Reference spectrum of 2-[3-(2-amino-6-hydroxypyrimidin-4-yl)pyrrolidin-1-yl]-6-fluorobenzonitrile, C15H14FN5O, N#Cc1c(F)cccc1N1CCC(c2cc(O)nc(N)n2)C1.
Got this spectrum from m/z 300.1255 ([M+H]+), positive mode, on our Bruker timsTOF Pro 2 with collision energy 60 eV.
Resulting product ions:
80.050 19
82.066 56
93.035 15
102.035 19
107.061 19
109.077 17
110.061 100
147.037 17
149.052 43
152.082 29
172.056 24
196.056 31
198.072 21
210.060 28
211.067 18
239.062 19
Collision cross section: 162.1
